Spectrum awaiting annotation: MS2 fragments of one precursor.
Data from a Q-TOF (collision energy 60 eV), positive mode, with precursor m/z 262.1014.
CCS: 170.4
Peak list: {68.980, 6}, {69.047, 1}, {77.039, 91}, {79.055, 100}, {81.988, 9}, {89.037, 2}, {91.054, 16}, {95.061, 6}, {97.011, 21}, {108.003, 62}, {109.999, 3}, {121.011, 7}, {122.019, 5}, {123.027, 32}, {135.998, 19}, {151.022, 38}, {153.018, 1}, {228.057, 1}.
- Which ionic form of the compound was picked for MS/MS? [M+H]+
- Molecular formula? C13H15N3OS
- Substructures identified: amide; thioether; benzene ring; pyrazole
- 2D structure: CSc1ccc(C(=O)Nc2c(C)n[nH]c2C)cc1
- Annotated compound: N-(3,5-dimethyl-1H-pyrazol-4-yl)-4-(methylsulfanyl)benzamide
